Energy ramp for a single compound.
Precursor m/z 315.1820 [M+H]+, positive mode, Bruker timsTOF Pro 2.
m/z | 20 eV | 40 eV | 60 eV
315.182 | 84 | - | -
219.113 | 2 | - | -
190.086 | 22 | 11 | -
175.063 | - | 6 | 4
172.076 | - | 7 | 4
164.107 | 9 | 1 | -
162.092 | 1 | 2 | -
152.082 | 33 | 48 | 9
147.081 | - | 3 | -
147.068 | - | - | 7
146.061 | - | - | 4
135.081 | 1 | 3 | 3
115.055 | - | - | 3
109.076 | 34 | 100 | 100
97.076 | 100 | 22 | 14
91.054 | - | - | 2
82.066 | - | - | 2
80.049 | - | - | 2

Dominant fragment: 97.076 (C5H9N2+) at low energy, 109.076 (C6H9N2+) at high energy.
FRAGMENTS: 190.086 C11H12NO2+; 152.082 C7H10N3O+; 109.076 C6H9N2+; 97.076 C5H9N2+
FORMULA: C17H22N4O2
SMILES: COc1ccc2c(c1)CN(C(=O)NCc1cnn(C)c1C)CC2
